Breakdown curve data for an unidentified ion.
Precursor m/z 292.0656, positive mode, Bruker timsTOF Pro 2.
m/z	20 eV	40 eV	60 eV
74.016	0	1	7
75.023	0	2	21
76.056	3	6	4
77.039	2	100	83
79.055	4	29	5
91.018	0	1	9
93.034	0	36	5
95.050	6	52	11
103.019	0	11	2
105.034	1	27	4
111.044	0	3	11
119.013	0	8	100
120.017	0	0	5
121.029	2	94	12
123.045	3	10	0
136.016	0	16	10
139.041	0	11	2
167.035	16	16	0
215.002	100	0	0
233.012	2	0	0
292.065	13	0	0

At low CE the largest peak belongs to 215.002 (C8H7O5S+); by high CE, 119.013 (C7H3O2+) is largest.
{"adduct": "[M+H]+", "fragments": "215.002 C8H7O5S+; 119.013 C7H3O2+; 111.044 C6H7O2+; 105.034 C7H5O+; 95.050 C6H7O+; 93.034 C6H5O+; 79.055 C6H7+; 77.039 C6H5+", "formula": "C11H14FNO5S", "smiles": "COc1cc(C(=O)O)ccc1S(=O)(=O)N(C)CCF"}
